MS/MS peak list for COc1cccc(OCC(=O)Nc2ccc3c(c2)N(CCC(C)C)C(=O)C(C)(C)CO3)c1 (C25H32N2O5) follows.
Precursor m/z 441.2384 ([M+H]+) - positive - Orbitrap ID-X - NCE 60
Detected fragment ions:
109.0648 [37] 125.0598 [40] 137.0598 [71] 148.0393 [29] 149.0710 [70] 151.0760 [73] 194.0490 [44] 205.0976 [71] 218.1056 [29] 219.1134 [57] 220.0650 [54] 263.1075 [100]
